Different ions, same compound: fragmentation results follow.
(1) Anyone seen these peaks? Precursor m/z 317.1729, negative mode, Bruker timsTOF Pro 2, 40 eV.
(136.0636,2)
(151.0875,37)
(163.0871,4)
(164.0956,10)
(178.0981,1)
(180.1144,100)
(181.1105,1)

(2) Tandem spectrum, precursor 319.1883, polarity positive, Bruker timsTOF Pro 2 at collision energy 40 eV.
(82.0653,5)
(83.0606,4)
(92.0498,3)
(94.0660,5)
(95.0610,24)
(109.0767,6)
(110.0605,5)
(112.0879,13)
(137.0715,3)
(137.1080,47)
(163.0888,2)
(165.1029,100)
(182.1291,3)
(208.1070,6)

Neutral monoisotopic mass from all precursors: 318.1802 from 317.1729 as [M-H]-, 318.1810 from 319.1883 as [M+H]+.
- Proposed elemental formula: C15H22N6O2
- Fragmentation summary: from the [M-H]- precursor, 180.1144 C9H14N3O-, 163.0871 C9H11N2O-, 151.0875 C8H11N2O-
- Propose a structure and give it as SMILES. CCc1n[nH]c(=O)c(CNC(=O)NCc2ccnn2C)c1CC
- Structure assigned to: 1-[(5,6-diethyl-3-oxo-2,3-dihydropyridazin-4-yl)methyl]-3-[(1-methyl-1H-pyrazol-5-yl)methyl]urea
